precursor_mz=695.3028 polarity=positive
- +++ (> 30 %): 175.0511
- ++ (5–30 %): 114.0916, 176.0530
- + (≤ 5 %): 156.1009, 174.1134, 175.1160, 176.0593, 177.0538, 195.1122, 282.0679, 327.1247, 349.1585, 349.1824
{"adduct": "[2M+H]+", "neutral_mass": "347.1481", "formula": "C17H21N3O5", "precursor_ion": "C34H43N6O10+", "fragments": "175.0511 C9H7N2O2+, 114.0916 C6H12NO+", "smiles": "Cn1c(=O)[nH]c2ccc(C(=O)N(CCC(=O)O)CC3CCCO3)cc21", "instrument": "Bruker timsTOF Pro 2", "collision_energy": "60 eV", "ccs": "253.9"}
